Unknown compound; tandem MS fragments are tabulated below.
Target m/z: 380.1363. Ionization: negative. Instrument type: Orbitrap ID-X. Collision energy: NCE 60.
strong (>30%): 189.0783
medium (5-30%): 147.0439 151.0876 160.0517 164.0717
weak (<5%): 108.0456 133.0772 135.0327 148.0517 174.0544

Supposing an [M-H]- ion, M works out to 380.1363 + 1.0073 = 381.1436 Da.
Formula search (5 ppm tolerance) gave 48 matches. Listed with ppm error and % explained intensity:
C19H19N5O4 -0.3 ppm, 100%
C14H20ClN9O2 +1.9 ppm, 100%
C13H20N9O3P +2.4 ppm, 100%
C14H19F4N5O3 +3.1 ppm, 100%
C16H20FN5O5 -3.3 ppm, 100%
Coverage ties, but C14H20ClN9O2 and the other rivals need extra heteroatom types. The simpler C19H19N5O4 is right (-0.3 ppm; RDBE 13).
Peak-by-peak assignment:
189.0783 C9H9N4O-, loss of C10H9NO3
164.0717 C9H10NO2-, loss of C10H8N4O2
160.0517 C8H6N3O-, loss of C11H12N2O3
148.0517 C7H6N3O-, loss of C12H12N2O3
147.0439 C7H5N3O-, loss of C12H13N2O3
133.0772 C8H9N2-, loss of C11H9N3O4
So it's CCOC(=O)c1ccc(NC(=O)N2CCc3nc4cc[nH]n4c(=O)c3C2)cc1, which fits C19H19N5O4.
